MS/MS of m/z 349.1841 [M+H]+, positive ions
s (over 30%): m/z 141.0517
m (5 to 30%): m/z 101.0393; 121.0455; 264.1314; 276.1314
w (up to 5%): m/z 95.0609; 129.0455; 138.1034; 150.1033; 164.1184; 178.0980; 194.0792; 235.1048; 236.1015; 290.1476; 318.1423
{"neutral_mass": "348.1762", "formula": "C18H22F2N4O", "smiles": "CN1C(=O)CCC(NCCc2ccc(F)cc2F)C1c1ccnn1C", "instrument": "Bruker timsTOF Pro 2", "collision_energy": "40 eV", "ccs": "178.7"}
